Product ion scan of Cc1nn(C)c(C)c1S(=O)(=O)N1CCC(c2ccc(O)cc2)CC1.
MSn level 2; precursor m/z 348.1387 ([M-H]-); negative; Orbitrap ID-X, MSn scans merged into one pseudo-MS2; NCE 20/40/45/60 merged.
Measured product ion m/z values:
41.9981:85 93.0346:89[C6H5O-] 94.0537:116[C5H6N2-] 107.0616:66[C6H7N2-] 109.0771:882[C6H9N2-] 119.0503:999[C8H7O-] 173.0387:965[C6H9N2O2S-] 310.1195:213 348.1385:936[C17H22N3O3S-]
